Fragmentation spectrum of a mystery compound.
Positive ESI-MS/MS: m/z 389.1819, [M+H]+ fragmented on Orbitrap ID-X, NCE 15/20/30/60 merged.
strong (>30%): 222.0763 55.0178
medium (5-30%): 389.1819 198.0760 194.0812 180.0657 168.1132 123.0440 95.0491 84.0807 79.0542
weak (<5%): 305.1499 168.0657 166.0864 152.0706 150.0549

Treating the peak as [M+H]+ leaves a neutral of 389.1819 - 1.0073 = 388.1746 Da.
There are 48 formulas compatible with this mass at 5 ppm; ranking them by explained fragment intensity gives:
C19H24N4O5 -0.1 ppm, 100%
C12H24N10O3S -1.9 ppm, 100%
C14H25ClN8O3 +2.1 ppm, 100%
Parsimony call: C19H24N4O5 (-0.1 ppm, RDBE 10) beats C12H24N10O3S, which covers the fragments equally but needs more heteroatom kinds.
Annotated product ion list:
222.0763 C11H12NO4+, loss of C8H13N3O
194.0812 C10H12NO3+, loss of C9H13N3O2
180.0657 C9H10NO3+, loss of C10H15N3O2
168.1132 C8H14N3O+, loss of C11H11NO4
123.0440 C7H7O2+, loss of C12H18N4O3
95.0491 C6H7O+, loss of C13H18N4O4
84.0807 C5H10N+, loss of C14H15N3O5; tetrahydropyridinium (piperidine type)
79.0542 C6H7+, loss of C13H18N4O5
55.0178 C3H3O+, loss of C16H22N4O4
These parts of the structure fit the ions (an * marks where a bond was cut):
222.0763 *C(=O)CCN1C(=O)C2C3CCC(O3)C2C1=O
194.0812 *CCN1C(=O)C2C3CCC(O3)C2C1=O
180.0657 *CN1C(=O)C2C3CCC(O3)C2C1=O
168.1132 *N1CCCCC1c1nc(C)no1
So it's Cc1noc(C2CCCCN2C(=O)CCN2C(=O)C3C4CCC(O4)C3C2=O)n1, which fits C19H24N4O5.
Remember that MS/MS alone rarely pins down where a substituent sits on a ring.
